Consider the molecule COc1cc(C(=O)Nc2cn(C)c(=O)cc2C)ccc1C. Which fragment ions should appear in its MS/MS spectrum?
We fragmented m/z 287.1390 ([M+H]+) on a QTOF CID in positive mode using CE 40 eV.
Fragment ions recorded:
peakList = [(77.039, 5), (79.054, 3), (91.054, 12), (107.049, 10), (121.065, 12), (123.055, 3), (135.045, 100), (138.079, 22), (140.071, 10), (149.060, 29), (165.066, 25), (287.140, 13)]
